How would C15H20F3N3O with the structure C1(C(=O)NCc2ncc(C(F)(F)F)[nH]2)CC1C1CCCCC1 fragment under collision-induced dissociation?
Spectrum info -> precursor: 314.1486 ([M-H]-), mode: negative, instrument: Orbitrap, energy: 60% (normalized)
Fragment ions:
MZ = 41.9981; 166.1231; 135.0170; 65.0140; 165.0273
int = 1.00; 0.41; 0.15; 0.08; 0.05
